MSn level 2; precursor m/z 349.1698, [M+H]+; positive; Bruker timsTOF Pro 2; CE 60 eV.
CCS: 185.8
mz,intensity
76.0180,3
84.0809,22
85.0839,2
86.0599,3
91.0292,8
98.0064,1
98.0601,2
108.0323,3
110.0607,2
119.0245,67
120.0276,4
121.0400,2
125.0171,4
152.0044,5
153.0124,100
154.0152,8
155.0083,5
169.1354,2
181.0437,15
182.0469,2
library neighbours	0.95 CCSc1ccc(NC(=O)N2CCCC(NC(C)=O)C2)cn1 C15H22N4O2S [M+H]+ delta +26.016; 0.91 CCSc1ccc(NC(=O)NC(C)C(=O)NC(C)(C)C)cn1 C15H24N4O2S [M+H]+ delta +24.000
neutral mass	348.1620
formula	C17H24N4O2S
fragments	153.0124 C6H5N2OS+, 119.0245 C6H3N2O+, 84.0809 C5H10N+
groups	lactam, urea, thioether, pyridine, piperidine
smiles	CCSc1ccc(NC(=O)N2CCCC(N3CCCC3=O)C2)cn1
